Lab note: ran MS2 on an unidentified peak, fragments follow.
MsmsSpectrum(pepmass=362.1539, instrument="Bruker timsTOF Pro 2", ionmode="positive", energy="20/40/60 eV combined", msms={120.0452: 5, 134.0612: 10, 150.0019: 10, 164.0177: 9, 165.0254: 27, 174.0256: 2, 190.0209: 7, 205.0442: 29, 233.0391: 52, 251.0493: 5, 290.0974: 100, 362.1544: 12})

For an [M+H]+ ion, the uncharged species has mass 362.1539 - 1.0073 = 361.1466 Da.
A 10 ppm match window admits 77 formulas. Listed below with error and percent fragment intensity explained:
C12H22F3N3O6 +1.5 ppm, 82%
C18H23N3O3S +1.7 ppm, 98%
C13H24ClN7OS +4.1 ppm, 85%
Scoring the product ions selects C18H23N3O3S (mass error +1.7 ppm, RDBE 9).
Subformula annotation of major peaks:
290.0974 C14H16N3O2S+, loss of C4H8O
233.0391 C11H9N2O2S+, loss of C7H15NO
205.0442 C10H9N2OS+, loss of C8H15NO2
190.0209 C9H6N2OS+, loss of C9H18NO2
165.0254 C8H7NOS+, loss of C10H17N2O2
164.0177 C8H6NOS+, loss of C10H18N2O2
150.0019 C7H4NOS+, loss of C11H20N2O2
120.0452 C7H6NO+, loss of C11H18N2O2S
Suggested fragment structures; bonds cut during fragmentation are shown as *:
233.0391 *C(=O)c1csc(Nc2ccc(OC)cc2)n1
205.0442 *c1csc(Nc2ccc(OC)cc2)n1
190.0209 *Oc1ccc(Nc2nc(*)cs2)cc1
120.0452 *Nc1ccc(OC)cc1
The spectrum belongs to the C18H23N3O3S compound COc1ccc(Nc2nc(C(=O)N3CC(C)OCC3(C)C)cs2)cc1.
